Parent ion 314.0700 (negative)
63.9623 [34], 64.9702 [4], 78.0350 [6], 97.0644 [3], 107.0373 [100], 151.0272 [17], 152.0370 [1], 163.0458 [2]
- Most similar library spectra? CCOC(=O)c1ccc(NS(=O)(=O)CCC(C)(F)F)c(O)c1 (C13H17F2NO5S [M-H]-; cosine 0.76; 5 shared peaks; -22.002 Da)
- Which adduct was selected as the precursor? [M-H]-
- Which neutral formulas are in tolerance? C13H17NO6S (-1.2 ppm), C13H15ClFN3O3 (-4.2 ppm), C12H10ClN9 (+8.0 ppm), C7H15F2N7OS2 (+8.0 ppm), C8H15ClFN5O5 (+8.6 ppm); 56 CHNOPSFCl formulas within 10 ppm
- Which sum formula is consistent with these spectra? C13H17NO6S
- Putative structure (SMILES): O=C(O)c1cccc(NS(=O)(=O)CC2CCCCO2)c1O
- MS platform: Bruker timsTOF Pro 2
- CE: 60 eV
- CCS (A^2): 163.8
